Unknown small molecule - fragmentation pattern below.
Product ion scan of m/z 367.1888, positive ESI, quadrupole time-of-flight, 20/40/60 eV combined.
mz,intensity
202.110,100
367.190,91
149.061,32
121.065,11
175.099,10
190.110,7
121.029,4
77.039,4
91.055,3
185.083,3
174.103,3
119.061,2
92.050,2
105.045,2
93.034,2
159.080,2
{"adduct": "[M+H]+", "fragments": "202.110 C10H12N5+, 149.061 C9H9O2+, 121.065 C8H9O+", "diagnostic_ions": "77.039 = phenyl", "formula": "C19H22N6O2", "groups": "amide; benzene ring; pyrazole", "smiles": "CCOc1cccc(C(=O)N2Cc3c[nH]nc3C(c3nnc(CC)[nH]3)C2)c1"}
